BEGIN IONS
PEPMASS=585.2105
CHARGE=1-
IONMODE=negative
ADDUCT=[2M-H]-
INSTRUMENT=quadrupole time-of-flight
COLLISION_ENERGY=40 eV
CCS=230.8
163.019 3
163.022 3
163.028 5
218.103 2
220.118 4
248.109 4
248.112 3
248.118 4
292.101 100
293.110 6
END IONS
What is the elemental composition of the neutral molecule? C15H19NO3S. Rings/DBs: 7. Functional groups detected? carboxylic acid; amide; piperidine; thiophene. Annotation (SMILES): Cc1ccsc1C1CC1C(=O)N1CCCCC1C(=O)O.
